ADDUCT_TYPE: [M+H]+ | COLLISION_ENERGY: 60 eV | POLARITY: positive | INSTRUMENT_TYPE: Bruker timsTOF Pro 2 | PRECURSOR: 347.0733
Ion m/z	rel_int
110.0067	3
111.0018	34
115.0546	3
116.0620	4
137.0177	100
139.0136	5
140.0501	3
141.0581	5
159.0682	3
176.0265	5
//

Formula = C16H15ClN4OS
Smiles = O=C(NCc1cn2ccsc2n1)N1CCc2ccc(Cl)cc2C1
